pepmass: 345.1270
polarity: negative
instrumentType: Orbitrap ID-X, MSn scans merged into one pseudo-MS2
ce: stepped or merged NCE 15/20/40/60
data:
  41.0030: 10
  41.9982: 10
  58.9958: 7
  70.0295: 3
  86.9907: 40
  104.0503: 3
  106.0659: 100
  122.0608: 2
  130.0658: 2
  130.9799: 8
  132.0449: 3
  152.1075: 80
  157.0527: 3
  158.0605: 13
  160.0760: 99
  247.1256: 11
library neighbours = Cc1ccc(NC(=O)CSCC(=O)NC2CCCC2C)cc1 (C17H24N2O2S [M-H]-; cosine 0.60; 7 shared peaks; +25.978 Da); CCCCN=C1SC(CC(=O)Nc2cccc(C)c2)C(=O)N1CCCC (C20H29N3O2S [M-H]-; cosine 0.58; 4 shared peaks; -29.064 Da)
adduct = [M-H]-
formula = C18H22N2O3S
diagnostic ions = 41.9982 = cyanate
groups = carboxylic acid, lactam, thioether, benzene ring
smiles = Cc1ccc(N=C2SC(CC(=O)O)C(=O)N2C2CCCCC2)cc1
name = 2-[3-cyclohexyl-2-(4-methylphenyl)imino-4-oxo-1,3-thiazolidin-5-yl]acetic acid
